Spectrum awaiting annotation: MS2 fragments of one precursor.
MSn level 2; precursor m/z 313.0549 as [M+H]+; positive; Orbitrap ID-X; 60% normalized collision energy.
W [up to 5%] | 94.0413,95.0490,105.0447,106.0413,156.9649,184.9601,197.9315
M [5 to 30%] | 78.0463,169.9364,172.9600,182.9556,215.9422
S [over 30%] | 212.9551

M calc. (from [M+H]+): 313.0549 - 1.0073 = 312.0476 Da
Elemental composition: C13H17BrN2O2, +0.9 ppm, RDBE 6.
Which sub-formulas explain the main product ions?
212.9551 C8H6BrO2+, loss of C5H12N2
172.9600 C6H6BrO+, loss of C7H12N2O
169.9364 C6H3BrO+, loss of C7H15N2O
156.9649 C6H6Br+, loss of C7H12N2O2
78.0463 C6H6+, loss of C7H12BrN2O2
Observed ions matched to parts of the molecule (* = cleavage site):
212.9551 *C(=O)c1cc(Br)ccc1OC
172.9600 *Oc1ccc(Br)cc1*
169.9364 *Oc1ccc(Br)cc1*
156.9649 *c1ccc(Br)cc1*
The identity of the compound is COc1ccc(Br)cc1C(=O)N1CCN(C)CC1, formula C13H17BrN2O2.
Closely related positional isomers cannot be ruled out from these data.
